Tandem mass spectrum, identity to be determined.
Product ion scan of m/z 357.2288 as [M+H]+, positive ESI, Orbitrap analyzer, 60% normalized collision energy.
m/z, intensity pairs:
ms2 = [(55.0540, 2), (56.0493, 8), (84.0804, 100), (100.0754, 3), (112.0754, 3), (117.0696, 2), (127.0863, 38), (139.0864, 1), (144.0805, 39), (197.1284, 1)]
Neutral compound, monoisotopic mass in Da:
356.2212
The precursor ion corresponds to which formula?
C20H29N4O2+
Can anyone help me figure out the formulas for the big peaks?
144.0805 C10H10N+; 127.0863 C6H11N2O+; 84.0804 C5H10N+; 56.0493 C3H6N+
Indicative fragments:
100.0754 = methylene-morpholinium
Identify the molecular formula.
C20H28N4O2
Hydrogen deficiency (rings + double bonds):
9
Proposed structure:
O=C(NCCc1c[nH]c2ccccc12)N1CCCC1CN1CCOCC1
